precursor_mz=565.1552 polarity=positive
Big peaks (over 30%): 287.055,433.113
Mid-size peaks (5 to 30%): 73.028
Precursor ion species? [M+H]+. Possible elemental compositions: C26H28O14 (0.0 ppm), C36H24ClF3O (+2.0 ppm), C17H30F5N2O11P (-5.0 ppm); 385 CHNOPSFCl formulas within 5 ppm. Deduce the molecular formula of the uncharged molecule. C26H28O14. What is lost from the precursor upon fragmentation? C5H8O4 (an anhydropentose) to 433.113. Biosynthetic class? Shikimates and Phenylpropanoids / Flavonoids. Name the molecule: Kaenpferol 3-xyloside 7-rhamnoside. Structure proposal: CC1OC(Oc2cc(O)c3c(=O)c(OC4OCC(O)C(O)C4O)c(-c4ccc(O)cc4)oc3c2)C(O)C(O)C1O. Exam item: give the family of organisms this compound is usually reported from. Fabaceae. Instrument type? Orbitrap ID-X. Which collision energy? NCE 20.
